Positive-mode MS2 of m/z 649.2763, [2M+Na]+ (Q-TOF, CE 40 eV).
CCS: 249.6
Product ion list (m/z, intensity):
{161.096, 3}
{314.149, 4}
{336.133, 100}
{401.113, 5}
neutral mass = 313.1426
formula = C17H19N3O3
fragments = 336.133 C17H19N3NaO3+, 161.096 C11H13O+
rdbe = 10
smiles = Cc1ccc(N2CCCC(NC(=O)c3cc(C)on3)C2=O)cc1
